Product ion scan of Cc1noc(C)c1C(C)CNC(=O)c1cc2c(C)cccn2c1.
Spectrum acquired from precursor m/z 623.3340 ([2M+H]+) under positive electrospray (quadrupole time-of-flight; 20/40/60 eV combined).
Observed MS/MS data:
146.0629=18(C9H8NO+) 153.0711=19 158.0586=26 312.1702=100 623.3342=15
CCS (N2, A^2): 236.1
